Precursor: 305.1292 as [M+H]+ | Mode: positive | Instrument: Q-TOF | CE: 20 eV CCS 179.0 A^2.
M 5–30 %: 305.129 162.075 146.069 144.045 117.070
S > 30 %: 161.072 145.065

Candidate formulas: C12H21F4O2P (+1.3 ppm), C19H16N2O2 (+2.5 ppm), C18H21ClO2 (-3.6 ppm), C9H22FN2O6P (+6.5 ppm); 41 CHNOPSFCl formulas within 10 ppm
Formula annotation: C19H16N2O2
Total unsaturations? 13
Assigned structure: N#CCc1ccc(C(=O)NCCc2cc3ccccc3o2)cc1
Which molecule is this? N-[2-(1-benzofuran-2-yl)ethyl]-4-(cyanomethyl)benzamide
